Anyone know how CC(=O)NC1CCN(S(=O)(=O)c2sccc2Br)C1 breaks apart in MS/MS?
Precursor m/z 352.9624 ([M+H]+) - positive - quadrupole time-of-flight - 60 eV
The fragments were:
81.987=35
81.990=33
83.061=67
148.906=100
149.902=3
176.900=82
